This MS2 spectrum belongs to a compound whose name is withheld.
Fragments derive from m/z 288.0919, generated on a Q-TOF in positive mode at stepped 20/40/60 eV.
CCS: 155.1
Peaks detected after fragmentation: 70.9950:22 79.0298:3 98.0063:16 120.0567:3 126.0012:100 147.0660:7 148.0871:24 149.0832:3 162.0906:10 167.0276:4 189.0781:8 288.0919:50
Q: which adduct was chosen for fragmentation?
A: [M+H-CH3OH]+
Q: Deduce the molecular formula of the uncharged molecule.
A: C14H17N5O2S
Q: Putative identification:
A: 2-{4-[4-(methoxymethyl)-1,3-thiazole-5-carbonyl]piperazin-1-yl}pyrazine
Q: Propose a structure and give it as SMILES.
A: n1ccnc(N2CCN(C(=O)c3scnc3COC)CC2)c1
